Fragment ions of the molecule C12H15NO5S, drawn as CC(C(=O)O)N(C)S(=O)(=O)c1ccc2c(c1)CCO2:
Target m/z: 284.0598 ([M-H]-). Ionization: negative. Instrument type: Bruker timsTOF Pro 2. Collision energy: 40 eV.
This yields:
(63.963 4) [O2S-] (93.997 5) [CH4NO2S-] (119.050 68) [C8H7O-] (135.046 5) (166.011 3) [C8H6O2S-] (183.012 100) [C8H7O3S-] (212.039 55) [C9H10NO3S-]
